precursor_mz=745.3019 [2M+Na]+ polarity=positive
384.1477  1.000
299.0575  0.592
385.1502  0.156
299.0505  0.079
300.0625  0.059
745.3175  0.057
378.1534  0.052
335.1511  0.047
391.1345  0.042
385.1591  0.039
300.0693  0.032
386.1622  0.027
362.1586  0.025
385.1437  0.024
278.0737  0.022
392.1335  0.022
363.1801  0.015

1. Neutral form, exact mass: 361.1572
2. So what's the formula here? C17H23N5O2S
3. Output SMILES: O=S(=O)(NC1CCc2nnc(-c3ccccc3)n2C1)N1CCCCC1
4. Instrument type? Bruker timsTOF Pro 2
5. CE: stepped 20/40/60 eV
6. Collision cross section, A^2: 263.6
